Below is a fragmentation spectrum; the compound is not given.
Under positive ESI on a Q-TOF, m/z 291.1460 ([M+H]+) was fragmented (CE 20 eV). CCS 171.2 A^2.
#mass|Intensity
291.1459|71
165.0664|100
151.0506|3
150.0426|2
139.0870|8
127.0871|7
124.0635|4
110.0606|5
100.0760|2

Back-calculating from [M+H]+, 291.1460 - 1.0073 yields a neutral mass of 290.1387 Da.
Mass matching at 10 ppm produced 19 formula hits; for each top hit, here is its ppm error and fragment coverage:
C11H19FN4O4 -1.1 ppm, 20%
C12H23N2O4P -2.8 ppm, 20%
C14H18N4O3 +2.9 ppm, 100%
C13H23ClN2O3 -3.4 ppm, 20%
C8H19N8O2P +6.4 ppm, 100%
Fragment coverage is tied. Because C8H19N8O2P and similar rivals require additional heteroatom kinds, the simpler C14H18N4O3 is chosen (+2.9 ppm; RDBE 8).
Working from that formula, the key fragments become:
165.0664 C8H9N2O2+, loss of C6H10N2O
151.0506 C7H7N2O2+, loss of C7H12N2O
139.0870 C7H11N2O+, loss of C7H8N2O2
127.0871 C6H11N2O+, loss of C8H8N2O2
124.0635 C6H8N2O+, loss of C8H11N2O2
110.0606 C6H8NO+, loss of C8H11N3O2
Fragment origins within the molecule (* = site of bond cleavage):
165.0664 *C(=O)Nc1cc(C)cnc1OC
151.0506 *C(=O)Nc1c(C)noc1CC
139.0870 *Nc1cc(C)cnc1OC
127.0871 *Nc1c(C)noc1CC
Hit: 3-(5-ethyl-3-methyl-1,2-oxazol-4-yl)-1-(2-methoxy-5-methylpyridin-3-yl)urea, C14H18N4O3, CCc1onc(C)c1NC(=O)Nc1cc(C)cnc1OC
